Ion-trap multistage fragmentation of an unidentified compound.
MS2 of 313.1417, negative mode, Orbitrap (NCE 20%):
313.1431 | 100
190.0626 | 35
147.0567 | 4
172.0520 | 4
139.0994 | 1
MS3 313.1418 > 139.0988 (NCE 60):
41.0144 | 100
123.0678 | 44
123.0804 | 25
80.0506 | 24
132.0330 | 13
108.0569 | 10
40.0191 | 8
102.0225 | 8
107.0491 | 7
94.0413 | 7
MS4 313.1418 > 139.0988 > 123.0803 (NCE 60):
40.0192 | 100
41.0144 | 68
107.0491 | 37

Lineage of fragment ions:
C15H17N6O2- -(C9H6N2O2)-> C6H11N4- -(H2N)-> C6H9N3-
ADDUCT: [M-H]-
FORMULA: C15H18N6O2
SMILES: CC(C)c1n[nH]c(CNC(=O)c2ccc3[nH]c(=O)n(C)c3c2)n1
